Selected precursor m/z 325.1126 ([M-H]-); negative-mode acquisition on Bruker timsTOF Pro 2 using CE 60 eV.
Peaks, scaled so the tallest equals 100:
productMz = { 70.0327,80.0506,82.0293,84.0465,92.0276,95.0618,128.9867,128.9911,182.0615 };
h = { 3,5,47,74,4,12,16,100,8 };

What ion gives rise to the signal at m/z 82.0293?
C4H4NO-
Q: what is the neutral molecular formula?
C16H20ClFN2O2
Which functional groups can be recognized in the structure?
amide, alcohol, tertiary amine, benzene ring, pyrrolidine, aryl fluoride, aryl chloride
Connectivity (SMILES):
O=C(NC1CCCC1N1CCC(O)C1)c1ccc(F)c(Cl)c1
Name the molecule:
3-chloro-4-fluoro-N-[(1R,2S)-2-(3-hydroxypyrrolidin-1-yl)cyclopentyl]benzamide
